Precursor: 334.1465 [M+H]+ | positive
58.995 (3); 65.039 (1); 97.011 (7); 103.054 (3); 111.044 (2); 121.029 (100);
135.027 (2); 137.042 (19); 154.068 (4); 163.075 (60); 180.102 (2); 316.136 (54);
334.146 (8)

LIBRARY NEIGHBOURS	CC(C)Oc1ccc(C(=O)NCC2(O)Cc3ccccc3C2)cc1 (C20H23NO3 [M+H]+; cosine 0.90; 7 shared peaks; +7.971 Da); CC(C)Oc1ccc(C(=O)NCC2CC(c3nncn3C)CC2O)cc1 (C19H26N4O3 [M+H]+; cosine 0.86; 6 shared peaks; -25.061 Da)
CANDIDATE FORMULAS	C16H25F2NS2 (-1.3 ppm), C18H23NO3S (-1.9 ppm), C18H20FNO4 (+4.8 ppm); 24 CHNOPSFCl formulas within 5 ppm
FORMULA	C18H23NO3S
FRAGMENTS	316.136 C18H22NO2S+; 163.075 C10H11O2+; 137.042 C8H9S+; 121.029 C7H5O2+; 97.011 C5H5S+
GROUPS	amide, alcohol, benzene ring, thiophene
SMILES	CC(C)Oc1ccc(C(=O)NCC(C)(O)Cc2ccsc2)cc1
INSTRUMENT	Orbitrap ID-X
COLLISION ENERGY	merged NCE 15/20/60
